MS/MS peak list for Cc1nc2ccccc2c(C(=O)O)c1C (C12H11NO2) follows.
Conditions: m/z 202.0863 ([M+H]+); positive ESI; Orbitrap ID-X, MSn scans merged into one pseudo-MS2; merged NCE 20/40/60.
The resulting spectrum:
strong (>30%): 115.0542 143.0729 [C10H9N+] 158.0964 [C11H12N+] 174.0914 [C11H12NO+] 202.0863 [C12H12NO2+]
medium (5-30%): 89.0385 156.0808 [C11H10N+] 157.0886 [C11H11N+]
